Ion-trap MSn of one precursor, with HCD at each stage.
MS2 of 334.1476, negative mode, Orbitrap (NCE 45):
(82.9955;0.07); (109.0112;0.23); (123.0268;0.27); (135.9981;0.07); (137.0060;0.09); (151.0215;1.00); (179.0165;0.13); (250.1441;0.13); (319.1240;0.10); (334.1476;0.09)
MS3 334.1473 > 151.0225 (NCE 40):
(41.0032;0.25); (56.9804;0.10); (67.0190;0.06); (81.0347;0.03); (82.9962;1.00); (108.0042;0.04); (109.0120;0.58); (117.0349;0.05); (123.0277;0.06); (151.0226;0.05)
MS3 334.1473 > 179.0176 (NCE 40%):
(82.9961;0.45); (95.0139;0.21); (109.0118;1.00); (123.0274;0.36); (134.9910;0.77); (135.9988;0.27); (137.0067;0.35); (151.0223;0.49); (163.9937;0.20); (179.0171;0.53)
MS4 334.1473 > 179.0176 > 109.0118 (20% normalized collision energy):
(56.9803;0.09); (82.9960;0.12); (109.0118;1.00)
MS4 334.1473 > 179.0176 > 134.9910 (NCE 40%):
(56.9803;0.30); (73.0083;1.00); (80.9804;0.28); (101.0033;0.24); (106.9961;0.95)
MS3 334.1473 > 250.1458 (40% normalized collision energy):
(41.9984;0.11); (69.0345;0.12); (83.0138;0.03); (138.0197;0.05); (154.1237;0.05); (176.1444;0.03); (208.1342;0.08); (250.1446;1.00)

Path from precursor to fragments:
C18H24NO3S- -(C10H17NO2)-> C8H7OS-
C18H24NO3S- -(C9H17NO)-> C9H7O2S- -(C3H2O2)-> C6H5S-
C18H24NO3S- -(C9H17NO)-> C9H7O2S- -(C2H4O)-> C7H3OS-
C18H24NO3S- -(C4H4S)-> C14H20NO3-
Question: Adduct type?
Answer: [M-H]-
Question: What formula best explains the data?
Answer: C18H25NO3S
Question: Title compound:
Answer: 4-acetyl-1-(2-ethylhexyl)-3-hydroxy-5-(2-thienyl)-1,5-dihydro-2H-pyrrol-2-one
Question: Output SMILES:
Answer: CCCCC(CC)CN1C(=O)C(O)=C(C(C)=O)C1c1cccs1
